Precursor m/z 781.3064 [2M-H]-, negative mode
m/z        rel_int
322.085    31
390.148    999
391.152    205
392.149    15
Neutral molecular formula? C19H25N3O4S. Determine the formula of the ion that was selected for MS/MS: C38H49N6O8S2-. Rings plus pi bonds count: 9. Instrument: Bruker timsTOF Pro 2. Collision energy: 60 eV. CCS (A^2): 278.0.
